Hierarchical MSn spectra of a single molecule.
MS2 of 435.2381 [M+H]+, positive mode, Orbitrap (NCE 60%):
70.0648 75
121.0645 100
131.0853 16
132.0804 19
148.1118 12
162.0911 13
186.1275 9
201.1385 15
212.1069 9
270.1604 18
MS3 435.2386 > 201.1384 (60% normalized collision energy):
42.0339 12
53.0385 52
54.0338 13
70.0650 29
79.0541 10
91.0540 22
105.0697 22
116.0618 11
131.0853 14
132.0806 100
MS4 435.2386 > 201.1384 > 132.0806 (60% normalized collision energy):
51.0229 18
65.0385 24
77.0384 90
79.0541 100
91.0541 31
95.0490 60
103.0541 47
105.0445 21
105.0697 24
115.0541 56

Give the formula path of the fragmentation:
C25H31N4O3+ -(C12H14N2O3)-> C13H17N2+ -(C4H7N)-> C9H10N+
- What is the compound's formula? C25H30N4O3
- Resolved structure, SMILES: COc1cccc(CNC(=O)CN2CCC3(CC2)N=C(c2ccc(C)c(C)c2)C(=O)N3)c1
